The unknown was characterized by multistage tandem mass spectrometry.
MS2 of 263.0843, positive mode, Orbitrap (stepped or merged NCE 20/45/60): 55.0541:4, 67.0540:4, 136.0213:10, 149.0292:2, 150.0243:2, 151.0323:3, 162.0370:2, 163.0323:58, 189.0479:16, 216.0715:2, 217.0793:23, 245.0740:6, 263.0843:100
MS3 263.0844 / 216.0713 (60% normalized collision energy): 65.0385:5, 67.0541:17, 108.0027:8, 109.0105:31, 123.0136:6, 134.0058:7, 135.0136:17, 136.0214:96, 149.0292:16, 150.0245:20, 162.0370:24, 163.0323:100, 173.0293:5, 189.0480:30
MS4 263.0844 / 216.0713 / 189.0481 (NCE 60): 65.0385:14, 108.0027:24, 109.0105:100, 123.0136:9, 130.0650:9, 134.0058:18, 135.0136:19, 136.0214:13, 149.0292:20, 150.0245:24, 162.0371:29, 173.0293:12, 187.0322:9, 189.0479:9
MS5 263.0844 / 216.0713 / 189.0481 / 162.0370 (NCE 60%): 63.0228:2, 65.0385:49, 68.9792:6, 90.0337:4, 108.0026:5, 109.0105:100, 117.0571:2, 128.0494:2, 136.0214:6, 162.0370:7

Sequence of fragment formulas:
C13H15N2O2S+, minus CH3O2 gives C12H12N2S+, minus C2H3 gives C10H9N2S+, minus CHN gives C9H8NS+
Q: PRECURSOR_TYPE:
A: [M+H]+
Q: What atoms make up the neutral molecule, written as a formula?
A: C13H14N2O2S
Q: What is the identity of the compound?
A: 1-(1,3-benzothiazol-2-yl)piperidine-4-carboxylic acid
Q: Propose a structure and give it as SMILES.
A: C1CN(c2nc3ccccc3s2)CCC1C(=O)O
